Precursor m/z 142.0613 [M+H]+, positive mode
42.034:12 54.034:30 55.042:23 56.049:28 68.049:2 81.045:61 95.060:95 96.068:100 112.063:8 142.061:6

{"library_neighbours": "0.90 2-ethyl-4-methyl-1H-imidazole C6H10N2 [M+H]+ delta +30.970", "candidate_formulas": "C5H7N3O2 (+1.4 ppm)", "formula": "C5H7N3O2", "name": "dimetridazole", "smiles": "Cc1ncc([N+](=O)[O-])n1C", "instrument": "Orbitrap ID-X", "collision_energy": "45% (normalized)"}
